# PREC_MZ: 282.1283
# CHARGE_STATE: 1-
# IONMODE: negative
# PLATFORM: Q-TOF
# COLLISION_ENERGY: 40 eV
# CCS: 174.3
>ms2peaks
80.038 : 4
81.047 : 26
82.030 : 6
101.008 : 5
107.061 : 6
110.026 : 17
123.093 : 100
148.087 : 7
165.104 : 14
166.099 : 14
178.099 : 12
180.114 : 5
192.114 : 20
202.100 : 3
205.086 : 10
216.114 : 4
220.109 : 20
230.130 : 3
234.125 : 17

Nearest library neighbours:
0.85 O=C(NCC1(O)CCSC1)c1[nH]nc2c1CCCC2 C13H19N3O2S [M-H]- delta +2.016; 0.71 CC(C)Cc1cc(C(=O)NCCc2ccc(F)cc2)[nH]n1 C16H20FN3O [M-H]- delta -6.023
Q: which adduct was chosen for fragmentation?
[M-H]-
Formulas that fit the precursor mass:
C13H21N3O2S (+0.5 ppm), C8H22ClN7S (+3.5 ppm), C9H21N3O7 (-8.4 ppm); 22 CHNOPSFCl formulas within 10 ppm
Provide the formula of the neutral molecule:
C13H21N3O2S
Annotate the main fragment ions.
234.125 C12H16N3O2-, 220.109 C11H14N3O2-, 192.114 C10H14N3O-, 178.099 C9H12N3O-, 166.099 C8H12N3O-, 165.104 C9H13N2O-, 123.093 C7H11N2-, 81.047 C4H5N2-
What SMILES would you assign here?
CC(C)Cc1cc(C(=O)NCC2(O)CCSC2)[nH]n1
